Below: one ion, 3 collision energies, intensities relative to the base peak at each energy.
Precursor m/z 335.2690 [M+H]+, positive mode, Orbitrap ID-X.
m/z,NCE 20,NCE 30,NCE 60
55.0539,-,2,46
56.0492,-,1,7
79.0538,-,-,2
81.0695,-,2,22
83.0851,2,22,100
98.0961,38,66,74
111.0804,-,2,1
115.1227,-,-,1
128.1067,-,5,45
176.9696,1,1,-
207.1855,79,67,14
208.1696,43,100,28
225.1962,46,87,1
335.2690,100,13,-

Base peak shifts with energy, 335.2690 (C20H35N2O2+) first, then 83.0851 (C6H11+) at the top of the ramp.
Fragments	225.1962 C13H25N2O+; 208.1696 C13H22NO+; 207.1855 C13H23N2+; 128.1067 C7H14NO+; 98.0961 C6H12N+; 83.0851 C6H11+; 81.0695 C6H9+; 55.0539 C4H7+
Formula	C20H34N2O2
Smiles	O=C(NC1CCCCC1NC(=O)C1CCCCC1)C1CCCCC1
